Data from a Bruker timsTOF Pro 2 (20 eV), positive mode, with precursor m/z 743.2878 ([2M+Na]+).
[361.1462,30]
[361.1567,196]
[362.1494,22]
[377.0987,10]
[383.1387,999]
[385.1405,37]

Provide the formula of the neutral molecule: C19H21FN2O4
double_bond_equivalents: 10
